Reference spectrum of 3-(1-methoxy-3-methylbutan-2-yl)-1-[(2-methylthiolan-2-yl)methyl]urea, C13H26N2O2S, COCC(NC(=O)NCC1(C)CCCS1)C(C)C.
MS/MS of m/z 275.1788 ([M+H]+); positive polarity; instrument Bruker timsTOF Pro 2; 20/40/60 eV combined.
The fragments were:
Dominant: 115.0579
Intermediate: 81.0700 117.0544 118.1229
Minor: 69.0699 73.0107 79.0541 275.1793
Collision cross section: 163.4
